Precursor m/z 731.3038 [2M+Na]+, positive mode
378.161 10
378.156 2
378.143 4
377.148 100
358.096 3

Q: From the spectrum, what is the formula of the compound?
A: C20H22N2O4
Q: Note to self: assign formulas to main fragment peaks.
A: 377.148 C20H22N2NaO4+
Q: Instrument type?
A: Bruker timsTOF Pro 2
Q: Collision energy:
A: 20 eV
Q: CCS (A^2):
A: 274.4
